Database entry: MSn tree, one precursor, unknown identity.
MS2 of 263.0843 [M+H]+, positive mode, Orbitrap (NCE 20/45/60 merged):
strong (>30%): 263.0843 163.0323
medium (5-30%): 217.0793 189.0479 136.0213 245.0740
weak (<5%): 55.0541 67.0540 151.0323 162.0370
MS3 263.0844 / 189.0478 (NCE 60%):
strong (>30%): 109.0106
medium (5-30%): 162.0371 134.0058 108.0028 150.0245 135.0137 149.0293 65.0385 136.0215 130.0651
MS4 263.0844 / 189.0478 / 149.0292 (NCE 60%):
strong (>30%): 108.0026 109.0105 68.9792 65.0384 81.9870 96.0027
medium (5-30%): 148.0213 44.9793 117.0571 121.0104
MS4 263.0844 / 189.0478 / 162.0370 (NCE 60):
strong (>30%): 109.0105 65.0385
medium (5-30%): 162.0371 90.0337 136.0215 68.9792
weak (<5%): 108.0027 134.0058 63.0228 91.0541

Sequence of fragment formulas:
C13H15N2O2S+, minus C3H6O2 gives C10H9N2S+, minus C2H2N gives C8H7NS+
C13H15N2O2S+, minus C3H6O2 gives C10H9N2S+, minus CHN gives C9H8NS+
- Empirical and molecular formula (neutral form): C13H14N2O2S
- SMILES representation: c12ccccc1nc(N1CCC(C(=O)O)CC1)s2
